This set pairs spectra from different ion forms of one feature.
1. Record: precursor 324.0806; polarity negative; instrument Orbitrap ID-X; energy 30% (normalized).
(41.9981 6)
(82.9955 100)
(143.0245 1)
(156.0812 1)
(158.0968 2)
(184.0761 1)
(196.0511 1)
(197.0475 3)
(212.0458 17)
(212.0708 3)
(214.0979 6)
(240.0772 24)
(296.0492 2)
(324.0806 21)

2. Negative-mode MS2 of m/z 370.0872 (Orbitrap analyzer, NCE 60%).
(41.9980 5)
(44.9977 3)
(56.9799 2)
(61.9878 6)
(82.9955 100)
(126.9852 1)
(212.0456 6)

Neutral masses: 325.0879 from 324.0806 as [M-H]-, 325.0890 from 370.0872 as [M+HCOO]-.
Question: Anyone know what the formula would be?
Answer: C17H15N3O2S
Question: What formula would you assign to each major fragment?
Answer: from the [M+HCOO]- precursor, 212.0456 C11H6N3O2-, 82.9955 C4H3S-, 41.9980 CNO-
Question: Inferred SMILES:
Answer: CCOc1ccc(-c2cccc(NC(=O)c3cccs3)c2)nn1
